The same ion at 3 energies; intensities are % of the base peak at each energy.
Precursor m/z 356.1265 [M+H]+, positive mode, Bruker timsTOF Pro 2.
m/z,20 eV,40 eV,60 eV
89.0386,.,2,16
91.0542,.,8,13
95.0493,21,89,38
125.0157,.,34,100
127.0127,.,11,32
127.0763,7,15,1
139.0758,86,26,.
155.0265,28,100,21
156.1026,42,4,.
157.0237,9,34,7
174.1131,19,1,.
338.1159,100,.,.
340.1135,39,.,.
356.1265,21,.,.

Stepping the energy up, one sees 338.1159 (C17H21ClNO4+) lose its lead to 125.0157 (C7H6Cl+).
Fragments	338.1159 C17H21ClNO4+, 174.1131 C8H16NO3+, 156.1026 C8H14NO2+, 155.0265 C8H8ClO+, 139.0758 C8H11O2+, 127.0763 C7H11O2+, 125.0157 C7H6Cl+, 95.0493 C6H7O+
Formula	C17H22ClNO5
Smiles	COc1ccc(Cl)cc1CC(=O)NCC(C(=O)O)C1CCOCC1
Name	3-[2-(5-chloro-2-methoxyphenyl)acetamido]-2-(oxan-4-yl)propanoic acid
